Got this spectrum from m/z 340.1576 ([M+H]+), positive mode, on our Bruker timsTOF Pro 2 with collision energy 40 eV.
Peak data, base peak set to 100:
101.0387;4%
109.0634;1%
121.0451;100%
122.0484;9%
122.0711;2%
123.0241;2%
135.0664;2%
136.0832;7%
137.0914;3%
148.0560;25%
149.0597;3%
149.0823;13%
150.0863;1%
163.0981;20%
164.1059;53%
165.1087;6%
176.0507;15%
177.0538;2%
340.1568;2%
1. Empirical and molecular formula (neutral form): C18H18FN5O
2. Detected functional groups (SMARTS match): tertiary amine; benzene ring; aryl fluoride
3. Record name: 4-({3-cyclopropyl-5H,6H,7H,8H-[1,2,4]triazolo[4,3-a]pyrazin-7-yl}methyl)-2-(4-fluorophenyl)-1,3-oxazole
4. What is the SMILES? Fc1ccc(-c2nc(CN3CCn4c(nnc4C4CC4)C3)co2)cc1
